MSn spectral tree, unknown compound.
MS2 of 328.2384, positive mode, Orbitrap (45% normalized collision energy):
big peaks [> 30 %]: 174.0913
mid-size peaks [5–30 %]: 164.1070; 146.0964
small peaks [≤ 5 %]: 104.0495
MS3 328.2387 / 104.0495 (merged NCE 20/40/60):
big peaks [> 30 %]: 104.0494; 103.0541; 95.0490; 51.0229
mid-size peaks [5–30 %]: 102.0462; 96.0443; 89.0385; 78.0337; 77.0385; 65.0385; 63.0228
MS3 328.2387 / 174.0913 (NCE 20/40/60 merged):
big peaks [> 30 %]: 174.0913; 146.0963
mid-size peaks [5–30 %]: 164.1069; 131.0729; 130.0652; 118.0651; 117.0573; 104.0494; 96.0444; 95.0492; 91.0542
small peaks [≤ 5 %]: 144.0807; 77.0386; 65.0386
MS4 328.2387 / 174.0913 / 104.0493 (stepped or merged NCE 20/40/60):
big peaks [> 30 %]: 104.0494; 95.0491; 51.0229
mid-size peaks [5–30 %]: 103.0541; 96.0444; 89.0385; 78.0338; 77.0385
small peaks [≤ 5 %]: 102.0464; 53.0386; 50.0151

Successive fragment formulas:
C20H30N3O+, minus C13H24N2O gives C7H6N+
C20H30N3O+, minus C9H18N2 gives C11H12NO+, minus C4H6O gives C7H6N+
1. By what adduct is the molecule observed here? [M+H]+
2. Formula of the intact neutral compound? C20H29N3O
3. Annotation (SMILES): O=C(c1cccc(N2CCCC2)c1)N1CCCC(C2CCNC2)C1
